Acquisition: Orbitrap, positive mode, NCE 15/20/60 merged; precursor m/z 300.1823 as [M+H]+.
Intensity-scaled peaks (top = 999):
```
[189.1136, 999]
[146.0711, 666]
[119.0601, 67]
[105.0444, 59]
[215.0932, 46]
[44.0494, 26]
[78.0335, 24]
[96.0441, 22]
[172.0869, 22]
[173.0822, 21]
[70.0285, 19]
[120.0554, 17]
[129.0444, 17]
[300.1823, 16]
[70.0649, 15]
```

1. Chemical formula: C16H21N5O
2. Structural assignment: c1ccc(C#N)c(N2CCN(C(=O)NCC3CCC3)CC2)n1
